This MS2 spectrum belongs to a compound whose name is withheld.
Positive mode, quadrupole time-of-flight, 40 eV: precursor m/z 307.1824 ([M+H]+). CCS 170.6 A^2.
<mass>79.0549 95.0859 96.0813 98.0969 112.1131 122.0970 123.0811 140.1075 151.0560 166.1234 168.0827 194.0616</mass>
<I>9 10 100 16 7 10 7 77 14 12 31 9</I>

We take [M+H]+, so the intact neutral weighs 307.1824 - 1.0073 = 306.1751 Da.
Mass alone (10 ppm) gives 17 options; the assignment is C17H23FN2O2, error +2.5 ppm, RDBE 7.
Reading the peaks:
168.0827 C9H11FNO+, loss of C8H13NO
151.0560 C9H8FO+, loss of C8H16N2O
140.1075 C8H14NO+, loss of C9H10FNO
98.0969 C6H12N+, loss of C11H12FNO2
96.0813 C6H10N+, loss of C11H14FNO2
These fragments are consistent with 2-(azepan-4-yl)-1-(8-fluoro-2,3,4,5-tetrahydro-1,4-benzoxazepin-4-yl)ethan-1-one, C17H23FN2O2 (O=C(CC1CCCNCC1)N1CCOc2cc(F)ccc2C1).
